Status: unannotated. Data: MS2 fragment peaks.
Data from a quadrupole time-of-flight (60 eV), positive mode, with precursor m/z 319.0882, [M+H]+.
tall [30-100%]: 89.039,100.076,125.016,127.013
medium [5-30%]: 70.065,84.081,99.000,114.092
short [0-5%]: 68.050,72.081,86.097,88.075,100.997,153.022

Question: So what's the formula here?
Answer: C13H19ClN2O3S
Question: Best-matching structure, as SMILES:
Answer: Cc1cc(S(=O)(=O)NCCN2CCOCC2)ccc1Cl
